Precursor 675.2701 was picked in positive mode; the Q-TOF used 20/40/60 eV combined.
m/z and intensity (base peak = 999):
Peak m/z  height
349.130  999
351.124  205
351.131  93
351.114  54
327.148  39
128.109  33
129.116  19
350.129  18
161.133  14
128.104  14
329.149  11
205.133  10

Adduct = [2M+Na]+
Formula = C16H23ClN2O3
Groups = amide; methoxy; tertiary amine; benzene ring; morpholine; aryl chloride
Smiles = COc1cc(Cl)c(C)cc1NC(=O)C(C)N1CCOC(C)C1
